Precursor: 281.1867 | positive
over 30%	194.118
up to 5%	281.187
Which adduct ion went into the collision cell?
[M+H]+
Possible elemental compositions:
C12H25FN2O4 (-1.5 ppm), C15H24N2O3 (+2.6 ppm), C13H29O4P (-3.3 ppm), C14H29ClO3 (-3.9 ppm); 13 CHNOPSFCl formulas within 10 ppm
Give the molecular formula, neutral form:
C15H24N2O3
Which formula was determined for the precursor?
C15H25N2O3+
Losses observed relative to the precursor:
C4H9NO (morpholine) to 194.118
RDB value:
5
Structure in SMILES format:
Cc1coc(C(=O)N(C)C(C)CN2CCOCC2)c1C
MS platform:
Bruker timsTOF Pro 2
Energy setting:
20 eV
Collision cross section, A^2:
166.1
